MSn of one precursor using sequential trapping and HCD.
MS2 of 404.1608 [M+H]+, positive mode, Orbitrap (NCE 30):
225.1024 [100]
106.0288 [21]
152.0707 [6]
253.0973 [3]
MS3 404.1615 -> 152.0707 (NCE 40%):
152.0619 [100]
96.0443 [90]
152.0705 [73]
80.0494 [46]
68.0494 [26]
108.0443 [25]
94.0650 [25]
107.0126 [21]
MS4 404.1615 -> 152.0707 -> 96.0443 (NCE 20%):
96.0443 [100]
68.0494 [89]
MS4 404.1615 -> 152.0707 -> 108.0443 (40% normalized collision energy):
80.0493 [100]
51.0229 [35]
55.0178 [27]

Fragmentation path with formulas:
C23H22N3O4+ -(C15H12N2O2)-> C8H10NO2+ -(C3H4O)-> C5H6NO+
C23H22N3O4+ -(C15H12N2O2)-> C8H10NO2+ -(C2H4O)-> C6H6NO+
{"formula": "C23H21N3O4", "smiles": "O=C(NC(Cc1ccccc1)C(=O)Nc1ccc2c(c1)OCCO2)c1cccnc1"}
